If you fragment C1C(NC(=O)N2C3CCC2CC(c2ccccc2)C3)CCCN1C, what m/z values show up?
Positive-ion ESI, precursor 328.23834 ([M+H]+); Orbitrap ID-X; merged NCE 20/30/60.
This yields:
BIG PEAKS, above 30% of base peak: [141.10208 [C7H13N2O+] 98.09653 [C6H12N+] 188.14331 [C13H18N+]]
MID-SIZE PEAKS, 5-30%: [91.05435 [C7H7+] 70.06518 [C4H8N+] 328.23830 [C20H30N3O+] 129.07012 [C10H9+] 67.05425 [C5H7+]]
